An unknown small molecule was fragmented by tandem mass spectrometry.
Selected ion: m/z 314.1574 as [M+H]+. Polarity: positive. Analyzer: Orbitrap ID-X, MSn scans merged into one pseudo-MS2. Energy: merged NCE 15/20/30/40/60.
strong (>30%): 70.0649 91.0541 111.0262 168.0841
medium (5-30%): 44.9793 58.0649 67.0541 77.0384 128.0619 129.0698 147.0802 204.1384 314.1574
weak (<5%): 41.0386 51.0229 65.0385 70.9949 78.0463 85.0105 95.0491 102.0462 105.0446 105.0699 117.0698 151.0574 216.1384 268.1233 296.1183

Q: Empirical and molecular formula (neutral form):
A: C19H23NOS
Q: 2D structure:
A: c1csc(CCN(C(=O)CCCc2ccccc2)C2CC2)c1
